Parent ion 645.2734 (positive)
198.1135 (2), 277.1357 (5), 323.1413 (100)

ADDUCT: [2M+H]+
FORMULA: C16H19FN2O4
SMILES: C1CC(C2CCC(C(=O)O)O2)CCN1C(=O)c1ccncc1F
INSTRUMENT: Bruker timsTOF Pro 2
COLLISION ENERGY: stepped 20/40/60 eV
CCS: 248.5
